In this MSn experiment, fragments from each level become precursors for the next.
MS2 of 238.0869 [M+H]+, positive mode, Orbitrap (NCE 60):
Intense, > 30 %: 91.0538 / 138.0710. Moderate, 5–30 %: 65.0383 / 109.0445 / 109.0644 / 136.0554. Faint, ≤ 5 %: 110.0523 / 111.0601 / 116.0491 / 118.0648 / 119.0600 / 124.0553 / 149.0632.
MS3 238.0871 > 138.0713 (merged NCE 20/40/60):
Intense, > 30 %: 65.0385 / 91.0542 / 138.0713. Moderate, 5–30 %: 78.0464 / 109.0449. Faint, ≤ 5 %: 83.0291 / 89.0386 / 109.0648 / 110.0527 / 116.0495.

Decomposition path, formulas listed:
C12H13FNO3+ -(C4H4O3)-> C8H9FN+
{"formula": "C12H12FNO3", "name": "1-(2-fluoro-4-methylphenyl)-5-oxopyrrolidine-3-carboxylic acid", "smiles": "Cc1ccc(N2CC(C(=O)O)CC2=O)c(F)c1"}
